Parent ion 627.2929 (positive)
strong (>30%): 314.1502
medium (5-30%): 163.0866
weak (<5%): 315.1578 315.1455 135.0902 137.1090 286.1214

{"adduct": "[2M+H]+", "formula": "C17H19N3O3", "fragments": "314.1502 C17H20N3O3+, 163.0866 C9H11N2O+, 135.0902 C8H11N2+", "smiles": "CCn1cc(C(=O)Nc2ccc(CC(=O)O)cc2)c(C2CC2)n1", "instrument": "Bruker timsTOF Pro 2", "collision_energy": "40 eV"}
